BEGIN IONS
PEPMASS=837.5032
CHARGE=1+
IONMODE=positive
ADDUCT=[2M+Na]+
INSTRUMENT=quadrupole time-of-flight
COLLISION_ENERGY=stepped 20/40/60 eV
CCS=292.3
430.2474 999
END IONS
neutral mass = 407.2573
formula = C25H33N3O2
